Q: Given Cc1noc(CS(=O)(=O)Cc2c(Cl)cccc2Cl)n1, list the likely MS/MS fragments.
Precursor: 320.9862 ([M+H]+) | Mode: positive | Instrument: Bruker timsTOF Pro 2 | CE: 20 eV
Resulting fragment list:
BIG PEAKS [> 30 %]:
158.977
MID-SIZE PEAKS [5–30 %]:
200.003 257.025
SMALL PEAKS [≤ 5 %]:
221.049
CCS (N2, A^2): 159.6
